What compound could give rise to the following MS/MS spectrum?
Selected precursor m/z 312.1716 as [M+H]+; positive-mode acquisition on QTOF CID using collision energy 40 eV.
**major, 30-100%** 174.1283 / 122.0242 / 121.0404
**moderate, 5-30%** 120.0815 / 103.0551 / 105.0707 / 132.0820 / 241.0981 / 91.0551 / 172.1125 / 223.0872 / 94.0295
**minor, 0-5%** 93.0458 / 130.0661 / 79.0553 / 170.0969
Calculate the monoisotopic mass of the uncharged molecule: 311.1634
What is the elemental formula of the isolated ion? C18H22N3O2+
Peak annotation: 174.1283 C12H16N+, 122.0242 C6H4NO2+, 121.0404 C6H5N2O+, 120.0815 C8H10N+, 103.0551 C8H7+
Determine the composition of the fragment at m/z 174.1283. C12H16N+
Anyone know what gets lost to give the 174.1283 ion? C6H6N2O2
List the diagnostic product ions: 91.0551 = benzyl/tropylium
Provide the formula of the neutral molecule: C18H21N3O2
How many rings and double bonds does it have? 10
What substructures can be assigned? amide, tertiary amine, benzene ring, pyridine, pyrrolidine
Resolved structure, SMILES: O=C(NC(CN1CCCC1)c1ccccc1)c1cccnc1O
Name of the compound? 2-hydroxy-N-[1-phenyl-2-(pyrrolidin-1-yl)ethyl]pyridine-3-carboxamide
